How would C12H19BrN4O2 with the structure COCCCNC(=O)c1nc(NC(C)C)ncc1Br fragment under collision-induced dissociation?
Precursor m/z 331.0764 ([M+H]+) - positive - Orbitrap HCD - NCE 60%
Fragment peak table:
BEGIN PEAKS
	[171.9505, 999] C4H3BrN3+
	[144.9396, 143]
	[198.9614, 70] C5H4BrN4+
	[45.0335, 34] C2H5O+
	[213.9975, 30] C7H9BrN3+
	[217.9561, 28]
END PEAKS
